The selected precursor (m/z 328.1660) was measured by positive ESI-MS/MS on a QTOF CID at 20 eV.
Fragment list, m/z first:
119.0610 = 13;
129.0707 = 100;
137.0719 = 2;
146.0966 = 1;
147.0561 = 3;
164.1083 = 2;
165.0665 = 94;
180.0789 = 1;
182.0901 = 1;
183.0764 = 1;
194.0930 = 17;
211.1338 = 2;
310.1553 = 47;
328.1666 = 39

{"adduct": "[M+H]+", "neutral_mass": "327.1583", "precursor_ion": "C18H22N3O3+", "fragments": "310.1553 C18H20N3O2+, 165.0665 C8H9N2O2+, 129.0707 C10H9+", "neutral_losses": "H2O (water) to 310.1553", "formula": "C18H21N3O3", "rdbe": "10", "groups": "amide; alcohol; benzene ring; pyrazole", "smiles": "O=C(NCC1(O)Cc2ccccc2C1)c1c[nH]nc1C1CCOC1"}
